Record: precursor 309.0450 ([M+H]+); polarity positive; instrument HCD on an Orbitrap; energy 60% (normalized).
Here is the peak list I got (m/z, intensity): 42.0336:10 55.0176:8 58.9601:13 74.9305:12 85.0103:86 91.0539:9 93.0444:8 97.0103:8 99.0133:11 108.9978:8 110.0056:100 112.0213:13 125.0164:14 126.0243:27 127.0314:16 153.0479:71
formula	C14H13ClN2O2S
smiles	CC(Oc1ccc(Cl)cc1)C(=O)NN=Cc1ccsc1
name	2-(4-chlorophenoxy)-N'-(3-thienylmethylene)propanohydrazide
